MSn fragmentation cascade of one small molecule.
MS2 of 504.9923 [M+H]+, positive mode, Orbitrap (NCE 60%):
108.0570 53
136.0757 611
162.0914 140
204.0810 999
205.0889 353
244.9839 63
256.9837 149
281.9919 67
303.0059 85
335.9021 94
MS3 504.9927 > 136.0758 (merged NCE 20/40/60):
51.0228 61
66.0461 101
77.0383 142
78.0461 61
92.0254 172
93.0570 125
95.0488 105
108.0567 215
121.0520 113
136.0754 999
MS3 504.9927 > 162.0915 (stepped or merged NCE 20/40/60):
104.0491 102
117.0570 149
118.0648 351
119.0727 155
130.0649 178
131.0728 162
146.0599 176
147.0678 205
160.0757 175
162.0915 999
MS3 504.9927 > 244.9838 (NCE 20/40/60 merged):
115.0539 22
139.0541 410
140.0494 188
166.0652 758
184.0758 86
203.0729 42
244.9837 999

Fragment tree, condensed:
C22H20Br2FN2O+ -(C14H10Br2FN)-> C8H10NO+
C22H20Br2FN2O+ -(C12H8Br2FN)-> C10H12NO+
C22H20Br2FN2O+ -(C10H12BrFNO)-> C12H8BrN+
{"formula": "C22H19Br2FN2O", "smiles": "COc1cccc(NCC(F)Cn2c3ccc(Br)cc3c3cc(Br)ccc32)c1", "name": "P7C3-A20"}
